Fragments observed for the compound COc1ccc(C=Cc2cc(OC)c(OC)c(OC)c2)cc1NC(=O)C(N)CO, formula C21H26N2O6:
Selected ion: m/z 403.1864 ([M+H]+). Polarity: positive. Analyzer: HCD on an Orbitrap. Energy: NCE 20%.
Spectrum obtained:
low abundance (below 5%) at m/z 148.075.
less abundant (5-30%) at m/z 60.044, 403.187.
abundant (above 30% of base peak) at m/z 316.154.
